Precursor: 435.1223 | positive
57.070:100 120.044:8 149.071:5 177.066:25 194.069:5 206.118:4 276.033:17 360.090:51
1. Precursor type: [M+H]+
2. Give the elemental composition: C20H22N2O7S
3. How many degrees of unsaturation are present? 11
4. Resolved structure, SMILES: CC(C)(C)C(=O)Oc1ccc(S(=O)(=O)Nc2ccccc2C(=O)NCC(=O)O)cc1
5. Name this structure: Sivelestat
6. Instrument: Orbitrap ID-X
7. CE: NCE 20%
